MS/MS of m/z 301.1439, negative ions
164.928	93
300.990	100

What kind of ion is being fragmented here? [M+Cl]-. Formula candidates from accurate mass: C13H22N4O2 (+0.8 ppm), C10H23FN4O3 (-3.5 ppm), C8H23ClN8 (+4.1 ppm). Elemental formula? C13H22N4O2. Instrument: Orbitrap ID-X. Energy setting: stepped or merged NCE 15/20/60.
